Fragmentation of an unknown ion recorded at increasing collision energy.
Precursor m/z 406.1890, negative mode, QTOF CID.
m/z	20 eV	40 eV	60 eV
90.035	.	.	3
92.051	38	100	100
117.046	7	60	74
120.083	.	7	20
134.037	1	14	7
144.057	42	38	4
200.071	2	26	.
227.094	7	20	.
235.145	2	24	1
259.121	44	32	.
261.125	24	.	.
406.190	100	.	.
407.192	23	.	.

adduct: [M-H]-
fragments: 261.125 C14H17N2O3-, 259.121 C13H15N4O2-, 235.145 C13H19N2O2-, 227.094 C12H11N4O-, 200.071 C12H10NO2-, 144.057 C8H6N3-, 120.083 C8H10N-
formula: C22H25N5O3
smiles: COCCN(CC(=O)Nc1cccc(C)c1C)C(=O)c1cnn(-c2ccccc2)n1
